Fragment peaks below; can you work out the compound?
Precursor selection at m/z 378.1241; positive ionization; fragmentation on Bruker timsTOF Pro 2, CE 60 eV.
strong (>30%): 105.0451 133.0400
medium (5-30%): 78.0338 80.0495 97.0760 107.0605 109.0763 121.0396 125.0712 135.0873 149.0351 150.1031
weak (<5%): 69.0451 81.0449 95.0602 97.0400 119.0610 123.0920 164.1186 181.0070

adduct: [M+H]+
neutral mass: 377.1158
precursor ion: C16H20N5O4S+
fragments: 133.0400 C7H5N2O+; 125.0712 C6H9N2O+; 121.0396 C6H5N2O+; 109.0763 C6H9N2+; 105.0451 C6H5N2+
formula: C16H19N5O4S
rdbe: 10
groups: sulfonamide, benzene ring, imidazole, pyrazole
smiles: c1(=O)[nH]c2ccc(S(=O)(=O)NC3CCOC3c3cnn(CC)c3)cc2[nH]1
